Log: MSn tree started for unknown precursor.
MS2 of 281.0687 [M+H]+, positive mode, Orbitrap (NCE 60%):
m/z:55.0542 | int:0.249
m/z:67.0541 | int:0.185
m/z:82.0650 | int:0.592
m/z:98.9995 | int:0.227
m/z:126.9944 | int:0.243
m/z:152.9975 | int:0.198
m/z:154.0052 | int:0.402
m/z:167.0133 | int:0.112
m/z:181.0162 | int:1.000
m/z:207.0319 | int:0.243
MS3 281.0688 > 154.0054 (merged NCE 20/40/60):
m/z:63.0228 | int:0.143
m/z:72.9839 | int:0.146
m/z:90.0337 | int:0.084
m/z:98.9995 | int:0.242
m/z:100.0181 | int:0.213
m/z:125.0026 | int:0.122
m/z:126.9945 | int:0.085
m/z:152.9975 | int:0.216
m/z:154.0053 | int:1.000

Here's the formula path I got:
C13H14ClN2O3+ -(C6H9NO2)-> C7H5ClNO+
1. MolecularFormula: C13H13ClN2O3
2. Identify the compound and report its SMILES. C1CN(c2noc3ccc(Cl)cc23)CCC1C(=O)O
